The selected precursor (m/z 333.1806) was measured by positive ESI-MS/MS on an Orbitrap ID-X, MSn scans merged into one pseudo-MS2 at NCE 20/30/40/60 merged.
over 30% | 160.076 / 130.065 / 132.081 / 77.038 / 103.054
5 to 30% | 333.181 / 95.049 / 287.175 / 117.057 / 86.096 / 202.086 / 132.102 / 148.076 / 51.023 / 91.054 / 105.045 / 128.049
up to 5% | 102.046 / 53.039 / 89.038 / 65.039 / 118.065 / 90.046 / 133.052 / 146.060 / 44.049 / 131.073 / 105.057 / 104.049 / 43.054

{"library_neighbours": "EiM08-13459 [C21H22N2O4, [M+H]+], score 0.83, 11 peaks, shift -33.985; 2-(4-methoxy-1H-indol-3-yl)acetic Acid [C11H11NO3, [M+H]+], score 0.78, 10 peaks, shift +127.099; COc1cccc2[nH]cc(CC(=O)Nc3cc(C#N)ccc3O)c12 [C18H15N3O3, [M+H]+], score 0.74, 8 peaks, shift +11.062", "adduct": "[M+H]+", "neutral_mass": "332.1736", "formula": "C18H24N2O4", "fragments": "160.076 C10H10NO+, 132.081 C9H10N+, 130.065 C9H8N+, 95.049 C6H7O+, 77.038 C6H5+", "rdbe": "8", "class": "Amino acids, peptides, and analogues", "smiles": "COc1cccc2ccn(CCC(=O)NC(CC(C)C)C(=O)O)c12"}
